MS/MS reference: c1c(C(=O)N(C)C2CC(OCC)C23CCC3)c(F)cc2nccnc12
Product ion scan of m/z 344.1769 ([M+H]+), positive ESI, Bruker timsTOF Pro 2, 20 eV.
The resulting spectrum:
**over 30%** 175.031
**5 to 30%** 93.070; 188.063; 206.073; 298.135; 344.177
**up to 5%** 91.055; 111.081; 139.112
